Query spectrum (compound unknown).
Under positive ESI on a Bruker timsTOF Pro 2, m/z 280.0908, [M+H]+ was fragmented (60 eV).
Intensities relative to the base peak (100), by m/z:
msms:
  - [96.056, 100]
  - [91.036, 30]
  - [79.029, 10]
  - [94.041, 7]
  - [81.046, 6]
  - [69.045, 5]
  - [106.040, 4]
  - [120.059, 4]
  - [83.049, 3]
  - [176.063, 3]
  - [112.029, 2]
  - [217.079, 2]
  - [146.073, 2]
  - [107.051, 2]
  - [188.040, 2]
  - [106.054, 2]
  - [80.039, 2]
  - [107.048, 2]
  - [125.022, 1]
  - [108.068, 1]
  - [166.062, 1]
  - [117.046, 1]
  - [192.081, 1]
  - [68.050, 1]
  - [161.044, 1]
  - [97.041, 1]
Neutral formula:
C10H12F3N3O3
Predicted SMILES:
CC(CC(=O)Nc1ccn(CC(=O)O)n1)C(F)(F)F
